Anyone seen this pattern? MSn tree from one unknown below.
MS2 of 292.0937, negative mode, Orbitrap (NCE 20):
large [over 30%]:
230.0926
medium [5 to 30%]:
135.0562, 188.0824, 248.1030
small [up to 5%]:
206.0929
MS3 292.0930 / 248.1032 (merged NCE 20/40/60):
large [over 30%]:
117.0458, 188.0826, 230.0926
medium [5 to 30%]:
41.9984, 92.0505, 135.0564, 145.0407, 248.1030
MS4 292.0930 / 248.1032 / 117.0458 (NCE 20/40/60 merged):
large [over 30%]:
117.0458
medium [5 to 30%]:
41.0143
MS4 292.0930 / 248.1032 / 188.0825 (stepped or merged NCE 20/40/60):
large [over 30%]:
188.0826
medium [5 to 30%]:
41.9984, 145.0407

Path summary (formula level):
C13H14N3O5-, minus CO2 gives C12H14N3O3-, minus C5H9NO3 gives C7H5N2-
C13H14N3O5-, minus CO2 gives C12H14N3O3-, minus C2H4O2 gives C10H10N3O-
Adduct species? [M-H]-
Molecular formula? C13H15N3O5
How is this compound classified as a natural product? Alkaloids; Anthranilic acid alkaloids
Give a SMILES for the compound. CC(NC(=O)CC(=O)O)C(=O)Nc1ccccc1C(N)=O
Which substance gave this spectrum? 3-[[1-(2-carbamoylanilino)-1-oxopropan-2-yl]amino]-3-oxopropanoic acid
